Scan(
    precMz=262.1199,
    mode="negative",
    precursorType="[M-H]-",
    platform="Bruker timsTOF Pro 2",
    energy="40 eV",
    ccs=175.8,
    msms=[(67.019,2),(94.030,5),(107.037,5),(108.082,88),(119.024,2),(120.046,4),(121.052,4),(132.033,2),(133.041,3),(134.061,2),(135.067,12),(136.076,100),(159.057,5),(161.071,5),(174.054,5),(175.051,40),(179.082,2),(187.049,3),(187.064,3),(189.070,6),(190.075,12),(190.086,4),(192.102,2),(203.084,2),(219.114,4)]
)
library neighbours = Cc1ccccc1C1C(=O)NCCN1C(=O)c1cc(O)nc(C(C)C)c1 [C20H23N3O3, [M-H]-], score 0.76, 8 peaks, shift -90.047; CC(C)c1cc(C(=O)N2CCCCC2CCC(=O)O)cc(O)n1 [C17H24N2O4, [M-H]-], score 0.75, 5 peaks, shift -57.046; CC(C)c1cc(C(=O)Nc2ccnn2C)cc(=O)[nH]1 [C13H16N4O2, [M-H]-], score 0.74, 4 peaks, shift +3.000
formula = C13H17N3O3
precursor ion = C13H16N3O3-
fragments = 175.051 C9H7N2O2-, 136.076 C8H10NO-, 108.082 C7H10N-
smiles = CC(C)c1cc(C(=O)NC2(C(N)=O)CC2)cc(O)n1
